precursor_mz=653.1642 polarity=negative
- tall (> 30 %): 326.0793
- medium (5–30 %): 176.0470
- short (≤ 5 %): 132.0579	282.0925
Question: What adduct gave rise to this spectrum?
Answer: [2M-H]-
Question: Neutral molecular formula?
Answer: C16H13N3O5
Question: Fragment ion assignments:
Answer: 326.0793 C16H12N3O5-, 176.0470 C8H6N3O2-, 132.0579 C7H6N3-
Question: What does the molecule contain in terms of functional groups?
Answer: amide, phenol, methoxy, benzene ring
Question: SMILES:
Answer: COc1ccc(C(=O)Nc2cccc(-c3noc(=O)[nH]3)c2)c(O)c1
Question: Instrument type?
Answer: Bruker timsTOF Pro 2
Question: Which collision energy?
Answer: 40 eV
Question: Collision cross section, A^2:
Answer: 258.9
